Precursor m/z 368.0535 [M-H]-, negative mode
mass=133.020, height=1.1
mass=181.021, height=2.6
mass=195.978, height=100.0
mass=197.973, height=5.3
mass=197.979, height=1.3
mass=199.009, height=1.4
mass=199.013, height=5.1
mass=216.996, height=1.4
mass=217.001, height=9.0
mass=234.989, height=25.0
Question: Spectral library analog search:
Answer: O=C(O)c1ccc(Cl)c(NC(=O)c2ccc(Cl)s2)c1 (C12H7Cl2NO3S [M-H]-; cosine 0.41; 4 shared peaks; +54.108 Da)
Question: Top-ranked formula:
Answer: C15H11ClF3N5O
Question: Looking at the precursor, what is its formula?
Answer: C15H10ClF3N5O-
Question: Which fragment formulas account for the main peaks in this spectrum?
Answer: 195.978 C6H2ClF3NO-
Question: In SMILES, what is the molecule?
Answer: O=c1c(Cl)cc(C(F)(F)F)cn1Cc1nnnn1Cc1ccccc1
Question: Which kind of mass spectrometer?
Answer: Bruker timsTOF Pro 2
Question: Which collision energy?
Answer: 20 eV
Question: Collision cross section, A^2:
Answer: 180.9
